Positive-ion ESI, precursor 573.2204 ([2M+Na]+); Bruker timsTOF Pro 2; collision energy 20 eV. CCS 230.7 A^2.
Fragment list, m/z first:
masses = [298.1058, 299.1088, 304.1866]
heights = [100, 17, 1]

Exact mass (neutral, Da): 275.1158
Formula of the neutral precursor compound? C15H17NO4
Which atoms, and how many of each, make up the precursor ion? C30H34N2NaO8+
